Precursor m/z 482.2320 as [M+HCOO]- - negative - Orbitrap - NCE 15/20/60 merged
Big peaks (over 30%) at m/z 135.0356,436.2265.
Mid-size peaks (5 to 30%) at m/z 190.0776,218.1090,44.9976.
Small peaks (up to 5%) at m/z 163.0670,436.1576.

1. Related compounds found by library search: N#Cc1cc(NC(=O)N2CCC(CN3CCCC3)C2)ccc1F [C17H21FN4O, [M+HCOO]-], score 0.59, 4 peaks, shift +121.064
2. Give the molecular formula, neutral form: C23H28FN7O
3. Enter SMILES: CC(C)(C)c1ccc(NC(=O)N2CCN(Cc3nnnn3-c3ccc(F)cc3)CC2)cc1
